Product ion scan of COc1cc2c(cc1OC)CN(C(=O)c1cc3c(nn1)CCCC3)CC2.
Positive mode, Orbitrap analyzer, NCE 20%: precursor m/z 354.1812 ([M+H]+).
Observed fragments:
large [>30%]: 354.1812 [C20H24N3O3+]
medium [5-30%]: 165.0912 [C10H13O2+]
small [<5%]: 192.1020 [C11H14NO2+]
